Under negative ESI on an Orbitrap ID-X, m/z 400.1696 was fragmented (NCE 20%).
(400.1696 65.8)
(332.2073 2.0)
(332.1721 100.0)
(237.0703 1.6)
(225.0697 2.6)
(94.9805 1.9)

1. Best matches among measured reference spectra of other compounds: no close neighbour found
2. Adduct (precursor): [M-H]-
3. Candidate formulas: C21H27N3O3S (-1.1 ppm), C15H26F3N3O6 (-1.2 ppm), C18H28FN3O4S (-3.9 ppm); 48 CHNOPSFCl formulas within 5 ppm
4. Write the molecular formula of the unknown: C21H27N3O3S
5. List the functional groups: amide, secondary amine, sulfonamide, benzene ring
6. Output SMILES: CN(C)C(=O)c1cccc(CCNC2CCCc3ccc(S(N)(=O)=O)cc32)c1
